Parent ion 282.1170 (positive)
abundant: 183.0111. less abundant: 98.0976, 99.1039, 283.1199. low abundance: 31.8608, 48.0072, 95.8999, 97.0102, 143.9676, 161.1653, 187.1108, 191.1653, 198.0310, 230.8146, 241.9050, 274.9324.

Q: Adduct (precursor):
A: [M+H-NH3]+
Q: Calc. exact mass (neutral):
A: 298.1351
Q: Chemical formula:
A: C14H22N2O3S
Q: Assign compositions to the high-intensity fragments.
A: 183.0111 C8H7O3S+, 99.1039 C6H13N+, 98.0976 C6H12N+
Q: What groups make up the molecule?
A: primary amine, sulfonamide, benzene ring
Q: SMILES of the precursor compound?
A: CCC(N)(CC)CNS(=O)(=O)c1ccc2c(c1)CCO2
Q: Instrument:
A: Bruker timsTOF Pro 2
Q: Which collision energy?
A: 20 eV
Q: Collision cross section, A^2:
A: 160.8
